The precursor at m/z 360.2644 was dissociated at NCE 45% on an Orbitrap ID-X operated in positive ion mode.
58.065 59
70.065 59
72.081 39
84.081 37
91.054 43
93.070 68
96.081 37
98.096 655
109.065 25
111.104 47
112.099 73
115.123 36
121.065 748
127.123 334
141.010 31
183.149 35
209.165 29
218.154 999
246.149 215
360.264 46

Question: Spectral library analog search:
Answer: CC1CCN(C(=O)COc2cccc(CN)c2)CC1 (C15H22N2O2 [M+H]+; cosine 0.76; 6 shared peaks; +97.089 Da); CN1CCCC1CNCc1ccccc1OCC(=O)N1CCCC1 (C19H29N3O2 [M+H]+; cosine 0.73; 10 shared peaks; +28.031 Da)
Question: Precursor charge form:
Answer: [M+H]+
Question: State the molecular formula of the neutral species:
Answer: C21H33N3O2
Question: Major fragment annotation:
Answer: 218.154 C14H20NO+; 121.065 C8H9O+; 98.096 C6H12N+
Question: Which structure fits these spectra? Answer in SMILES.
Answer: C1CN(C)CC(C)N1CC1CCN(C(=O)COc2ccccc2C)CC1
